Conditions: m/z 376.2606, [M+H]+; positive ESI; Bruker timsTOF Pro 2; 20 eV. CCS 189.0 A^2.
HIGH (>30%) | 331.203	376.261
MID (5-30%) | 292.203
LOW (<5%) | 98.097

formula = C21H33N3O3
smiles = COc1ccc(C(=O)N(C)C)cc1NCC1CCN(C(=O)CC(C)C)CC1
